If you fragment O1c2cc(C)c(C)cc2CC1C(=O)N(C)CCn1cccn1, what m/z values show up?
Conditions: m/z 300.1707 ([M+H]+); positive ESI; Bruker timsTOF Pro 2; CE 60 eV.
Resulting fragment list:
strong (>30%): 119.086 [C9H11+] 91.055 [C7H7+]
medium (5-30%): 86.060 [C4H8NO+] 117.070 [C9H9+] 103.054 [C8H7+] 104.062 [C8H8+] 147.080 [C10H11O+] 115.055 [C9H7+] 77.039 [C6H5+] 132.057 [C7H6N3+] 105.070 [C8H9+] 188.107 [C12H14NO+] 116.062 [C9H8+] 79.055 [C6H7+]
weak (<5%): 93.070 [C7H9+] 131.050 [C9H7O+]
Ion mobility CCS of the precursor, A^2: 173.8
